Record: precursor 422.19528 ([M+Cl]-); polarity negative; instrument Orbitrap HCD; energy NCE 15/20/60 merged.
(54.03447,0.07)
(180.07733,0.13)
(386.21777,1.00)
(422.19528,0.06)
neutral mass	387.2270
candidate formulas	C20H32ClF2N3 (+1.5 ppm), C20H29N5O3 (-3.0 ppm), C19H37Cl2F2N (-3.2 ppm); 23 CHNOPSFCl formulas within 5 ppm
formula	C20H29N5O3
fragments	180.07733 C8H10N3O2-, 54.03447 C3H4N-
class	Organoheterocyclic compounds > Diazinanes > Piperazines
groups	methoxy, tertiary amine, aniline nitrogen, benzene ring, piperazine, pyrimidine
smiles	COc1ccccc1N1CCN(CCCNc2cc(=O)n(C)c(=O)n2C)CC1
name	urapidil
